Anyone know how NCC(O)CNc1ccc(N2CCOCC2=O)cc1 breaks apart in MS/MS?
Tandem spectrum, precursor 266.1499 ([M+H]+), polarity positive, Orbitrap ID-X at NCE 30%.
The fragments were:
56.0492 3 C3H6N+
74.0596 26 C3H8NO+
130.0647 5 C9H8N+
193.0969 7 C10H13N2O2+
205.0969 100 C11H13N2O2+
219.1128 19 C12H15N2O2+
231.1127 28 C13H15N2O2+
249.1233 7 C13H17N2O3+
266.1500 15 C13H20N3O3+
